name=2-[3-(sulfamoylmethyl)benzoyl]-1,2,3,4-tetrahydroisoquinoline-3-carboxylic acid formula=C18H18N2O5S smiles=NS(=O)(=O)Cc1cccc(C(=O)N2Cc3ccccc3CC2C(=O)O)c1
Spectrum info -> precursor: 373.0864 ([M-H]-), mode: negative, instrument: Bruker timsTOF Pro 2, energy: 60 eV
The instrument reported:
63.962 4
77.966 2
78.973 100
79.981 18
105.034 6
232.077 3
260.070 6
262.088 4
